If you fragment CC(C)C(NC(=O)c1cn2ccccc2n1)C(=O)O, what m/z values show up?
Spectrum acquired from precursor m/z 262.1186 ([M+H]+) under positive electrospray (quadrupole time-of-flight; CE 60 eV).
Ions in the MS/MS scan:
mz = [78.0345, 90.0344, 117.0456, 144.0567, 145.0405];
I = [2.7, 96.8, 100.0, 4.0, 44.7];
ann = ["C5H4N+", "", "C7H5N2+", "C8H6N3+", "C8H5N2O+"]
CCS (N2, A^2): 163.3
